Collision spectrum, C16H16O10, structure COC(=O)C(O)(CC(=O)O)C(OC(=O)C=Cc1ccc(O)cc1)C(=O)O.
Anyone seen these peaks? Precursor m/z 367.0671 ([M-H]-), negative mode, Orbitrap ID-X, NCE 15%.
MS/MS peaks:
**intense (>30%)** 127.0037 [C5H3O4-]	141.0194 [C6H5O4-]	189.0039 [C6H5O7-]	203.0193 [C7H7O7-]	219.0658 [C12H11O4-]	221.0297 [C7H9O8-]	229.0499 [C13H9O4-]	273.0393 [C14H9O6-]
**moderate (5-30%)** 163.0401 [C9H7O3-]	170.9935 [C6H3O6-]	201.0553	335.0388
